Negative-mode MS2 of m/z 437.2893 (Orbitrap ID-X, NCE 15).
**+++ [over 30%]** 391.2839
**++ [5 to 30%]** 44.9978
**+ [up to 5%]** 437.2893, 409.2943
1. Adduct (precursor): [M+HCOO]-
2. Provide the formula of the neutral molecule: C24H40O4
3. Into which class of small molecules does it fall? Steroids and steroid derivatives / Bile acids, alcohols and derivatives
4. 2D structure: CC(CCC(=O)O)C1CCC2C3CC(O)C4CC(O)CCC4(C)C3CCC12C
5. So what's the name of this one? Hyodeoxycholic acid
6. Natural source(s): Mus musculus, Ginkgo biloba
